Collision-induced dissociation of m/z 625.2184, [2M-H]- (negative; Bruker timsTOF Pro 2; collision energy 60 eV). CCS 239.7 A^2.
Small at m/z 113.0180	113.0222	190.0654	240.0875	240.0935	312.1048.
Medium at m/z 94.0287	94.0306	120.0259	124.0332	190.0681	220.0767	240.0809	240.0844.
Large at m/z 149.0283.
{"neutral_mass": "313.1126", "formula": "C15H17F2NO4", "smiles": "O=C(O)CCN(Cc1cccc(F)c1F)C(=O)C1CCCO1"}
